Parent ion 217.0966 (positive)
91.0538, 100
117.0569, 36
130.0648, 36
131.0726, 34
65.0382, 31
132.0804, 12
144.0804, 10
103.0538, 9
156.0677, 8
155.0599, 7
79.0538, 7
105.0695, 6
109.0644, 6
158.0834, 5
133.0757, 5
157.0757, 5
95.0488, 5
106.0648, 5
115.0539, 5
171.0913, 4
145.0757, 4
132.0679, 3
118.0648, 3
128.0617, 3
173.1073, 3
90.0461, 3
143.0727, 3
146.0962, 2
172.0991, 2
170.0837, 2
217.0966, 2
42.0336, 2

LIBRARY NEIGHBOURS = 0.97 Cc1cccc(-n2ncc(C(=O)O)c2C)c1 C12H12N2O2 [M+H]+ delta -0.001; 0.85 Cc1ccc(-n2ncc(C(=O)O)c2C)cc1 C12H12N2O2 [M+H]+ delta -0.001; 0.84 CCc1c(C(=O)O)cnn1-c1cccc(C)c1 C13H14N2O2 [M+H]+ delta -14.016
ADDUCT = [M+H]+
NEUTRAL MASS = 216.0899
FORMULA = C12H12N2O2
RDBE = 8
SMILES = Cc1ccccc1-n1ncc(C(=O)O)c1C
INSTRUMENT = Orbitrap ID-X
COLLISION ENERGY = NCE 60%
